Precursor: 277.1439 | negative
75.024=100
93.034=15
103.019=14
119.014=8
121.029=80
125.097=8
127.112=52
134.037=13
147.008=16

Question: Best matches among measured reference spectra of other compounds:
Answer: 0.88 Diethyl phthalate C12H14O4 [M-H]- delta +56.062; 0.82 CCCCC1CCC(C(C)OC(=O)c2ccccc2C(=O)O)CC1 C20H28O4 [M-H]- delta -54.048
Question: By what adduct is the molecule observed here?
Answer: [M-H]-
Question: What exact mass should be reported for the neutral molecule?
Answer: 278.1518
Question: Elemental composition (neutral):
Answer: C16H22O4
Question: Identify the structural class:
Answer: Benzoic acids and derivatives
Question: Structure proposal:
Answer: CCCCC(CC)COC(=O)c1ccccc1C(=O)O
Question: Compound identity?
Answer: 2-[(2~{S})-2-ethylhexoxy]carbonylbenzoic acid
Question: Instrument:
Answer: Orbitrap ID-X
Question: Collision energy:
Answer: 60% (normalized)
